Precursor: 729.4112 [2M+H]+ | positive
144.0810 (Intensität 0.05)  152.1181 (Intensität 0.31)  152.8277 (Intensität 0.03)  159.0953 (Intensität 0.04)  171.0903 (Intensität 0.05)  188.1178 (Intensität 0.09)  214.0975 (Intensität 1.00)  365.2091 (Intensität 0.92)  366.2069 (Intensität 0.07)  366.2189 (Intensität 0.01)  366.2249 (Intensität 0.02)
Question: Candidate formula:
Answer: C20H24N6O
Question: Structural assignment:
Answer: Cc1ccc(-n2cc(NC(=O)N3CCCCC3c3cn[nH]c3)cn2)c(C)c1
Question: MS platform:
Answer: Bruker timsTOF Pro 2
Question: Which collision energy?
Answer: 20/40/60 eV combined
Question: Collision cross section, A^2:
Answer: 275.0
